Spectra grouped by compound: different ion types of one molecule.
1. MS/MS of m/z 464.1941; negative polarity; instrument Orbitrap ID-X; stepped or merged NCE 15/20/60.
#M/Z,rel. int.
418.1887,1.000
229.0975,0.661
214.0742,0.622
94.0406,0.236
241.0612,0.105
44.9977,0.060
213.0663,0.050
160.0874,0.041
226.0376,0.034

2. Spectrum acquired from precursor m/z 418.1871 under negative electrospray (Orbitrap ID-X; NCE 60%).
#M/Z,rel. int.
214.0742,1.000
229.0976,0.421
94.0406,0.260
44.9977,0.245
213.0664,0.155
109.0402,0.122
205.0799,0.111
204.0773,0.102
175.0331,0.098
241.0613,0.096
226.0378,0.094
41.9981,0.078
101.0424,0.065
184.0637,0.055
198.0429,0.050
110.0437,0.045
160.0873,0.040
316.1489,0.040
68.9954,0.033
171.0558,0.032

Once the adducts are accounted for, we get 419.1959 from 464.1941 as [M+HCOO]-, 419.1944 from 418.1871 as [M-H]-.
Formula: C23H25N5O3
Fragments: from the [M+HCOO]- precursor, 418.1887 C23H24N5O3-; 241.0612 C13H9N2O3-; 229.0975 C13H13N2O2-; 213.0663 C12H9N2O2-; 94.0406 C4H4N3-
Smiles: c1(N2CCC(C(=O)Nc3cccc(-c4cc(OC)cc(OC)c4)n3)CC2)cnccn1
